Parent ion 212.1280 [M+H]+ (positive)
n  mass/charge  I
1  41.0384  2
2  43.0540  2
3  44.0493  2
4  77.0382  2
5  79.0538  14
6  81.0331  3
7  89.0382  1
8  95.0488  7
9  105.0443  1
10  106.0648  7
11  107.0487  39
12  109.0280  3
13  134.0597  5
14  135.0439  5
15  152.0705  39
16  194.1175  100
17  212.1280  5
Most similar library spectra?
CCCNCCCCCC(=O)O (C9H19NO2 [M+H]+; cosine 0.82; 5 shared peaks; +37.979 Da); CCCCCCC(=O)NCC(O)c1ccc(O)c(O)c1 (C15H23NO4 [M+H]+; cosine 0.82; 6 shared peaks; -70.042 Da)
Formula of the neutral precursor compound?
C11H17NO3
Major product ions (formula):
194.1175 C11H16NO2+, 152.0705 C8H10NO2+, 107.0487 C7H7O+, 106.0648 C7H8N+, 79.0538 C6H7+
Groups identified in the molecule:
phenol; alcohol; secondary amine; benzene ring
Structure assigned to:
Isoproterenol
Translate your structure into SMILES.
CC(C)NCC(O)c1ccc(O)c(O)c1
Instrument:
Orbitrap ID-X
Collision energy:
NCE 15/20/60 merged
